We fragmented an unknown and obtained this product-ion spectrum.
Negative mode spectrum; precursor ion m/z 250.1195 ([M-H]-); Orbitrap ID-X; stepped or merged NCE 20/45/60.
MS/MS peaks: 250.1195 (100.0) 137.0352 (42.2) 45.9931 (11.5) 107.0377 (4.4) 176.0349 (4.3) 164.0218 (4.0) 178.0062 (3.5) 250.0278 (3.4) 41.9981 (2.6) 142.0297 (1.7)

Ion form [M-H]-; neutral M computed as 250.1195 + 1.0073 = 251.1268.
5 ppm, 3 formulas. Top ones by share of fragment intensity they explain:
C10H19F2N3S 0.0 ppm, 11%
C12H17N3O3 -0.9 ppm, 93%
C7H18ClN7O +2.6 ppm, 80%
m/z 45.9931 is explained by C12H17N3O3 as NO2-; no subformula of C7H18ClN7O matches it.
Formula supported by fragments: C12H17N3O3, -0.9 ppm, RDBE 6.
Given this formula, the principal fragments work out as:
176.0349 C9H6NO3-, loss of C3H10N2
164.0218 C7H4N2O3-, loss of C5H12N
137.0352 C6H5N2O2-, loss of C6H11NO
107.0377 C6H5NO-, loss of C6H11N2O2
45.9931 NO2-, loss of C12H16N2O
Structure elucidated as CC(C)CC(N)C(=O)Nc1ccc([N+](=O)[O-])cc1; its formula is C12H17N3O3.
